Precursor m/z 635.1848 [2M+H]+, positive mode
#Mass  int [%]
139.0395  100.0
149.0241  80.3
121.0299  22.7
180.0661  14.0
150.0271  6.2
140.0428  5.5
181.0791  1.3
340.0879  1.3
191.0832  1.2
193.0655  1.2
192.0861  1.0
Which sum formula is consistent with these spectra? C16H15NO6. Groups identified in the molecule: carboxylic acid; amide; benzene ring; furan. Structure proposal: Cc1oc(CN(C)C(=O)c2cccc3c2OCO3)cc1C(=O)O. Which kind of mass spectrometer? Bruker timsTOF Pro 2. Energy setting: 60 eV. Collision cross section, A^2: 235.7.
